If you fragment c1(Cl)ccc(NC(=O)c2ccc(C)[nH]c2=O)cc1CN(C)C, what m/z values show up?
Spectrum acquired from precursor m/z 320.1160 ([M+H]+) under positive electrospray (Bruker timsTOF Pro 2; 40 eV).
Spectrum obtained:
s (30-100%)	136.0403 [C7H6NO2+], 222.0790, 229.0532 [C13H10ClN2+], 275.0587 [C14H12ClN2O2+]
m (5-30%)	212.0946, 240.0890, 257.0478 [C14H10ClN2O+]
CCS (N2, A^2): 178.7
